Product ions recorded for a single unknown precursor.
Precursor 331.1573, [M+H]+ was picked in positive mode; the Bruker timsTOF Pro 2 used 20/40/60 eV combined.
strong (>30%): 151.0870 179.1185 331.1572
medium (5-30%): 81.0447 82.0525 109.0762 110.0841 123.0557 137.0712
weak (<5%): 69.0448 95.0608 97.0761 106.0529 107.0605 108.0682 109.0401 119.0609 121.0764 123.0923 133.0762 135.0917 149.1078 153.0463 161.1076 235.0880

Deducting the [M+H]+ adduct from the precursor gives 331.1573 - 1.0073 = 330.1500 Da.
Mass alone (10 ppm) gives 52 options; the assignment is C17H19FN4O2, error +2.5 ppm, RDBE 10.
Annotated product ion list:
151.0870 C8H11N2O+, loss of C9H9FN2O
149.1078 C9H13N2+, loss of C8H7FN2O2
137.0712 C7H9N2O+, loss of C10H11FN2O
123.0557 C6H7N2O+, loss of C11H13FN2O
110.0841 C6H10N2+, loss of C11H10FN2O2
109.0762 C6H9N2+, loss of C11H11FN2O2
97.0761 C5H9N2+, loss of C12H11FN2O2
82.0525 C4H6N2+, loss of C13H14FN2O2
81.0447 C4H5N2+, loss of C13H15FN2O2
Final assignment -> N-[(2S,3S)-2-(1-ethyl-1H-imidazol-2-yl)oxan-3-yl]-5-fluoro-1,3-benzoxazol-2-amine, C17H19FN4O2, CCn1ccnc1C1OCCCC1Nc1nc2cc(F)ccc2o1
